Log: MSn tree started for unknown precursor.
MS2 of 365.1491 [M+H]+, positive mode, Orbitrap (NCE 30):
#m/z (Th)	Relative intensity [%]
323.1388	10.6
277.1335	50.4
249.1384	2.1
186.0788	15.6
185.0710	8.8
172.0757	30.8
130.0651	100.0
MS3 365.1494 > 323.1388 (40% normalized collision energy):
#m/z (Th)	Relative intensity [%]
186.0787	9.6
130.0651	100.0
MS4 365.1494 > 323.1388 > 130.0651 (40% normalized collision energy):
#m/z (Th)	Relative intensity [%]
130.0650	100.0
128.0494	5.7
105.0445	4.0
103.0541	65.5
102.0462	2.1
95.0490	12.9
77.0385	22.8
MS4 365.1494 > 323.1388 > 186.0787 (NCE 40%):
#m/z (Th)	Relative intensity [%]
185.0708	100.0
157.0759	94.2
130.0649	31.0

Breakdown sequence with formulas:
C21H21N2O4+ -(C2H2O)-> C19H19N2O3+ -(C10H11NO3)-> C9H8N+
C21H21N2O4+ -(C2H2O)-> C19H19N2O3+ -(C8H9O2)-> C11H10N2O+
- State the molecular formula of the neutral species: C21H20N2O4
- SMILES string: CC(=O)c1cn(CC(=O)NC(Cc2ccccc2)C(=O)O)c2ccccc12
- Which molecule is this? EiM08-11072
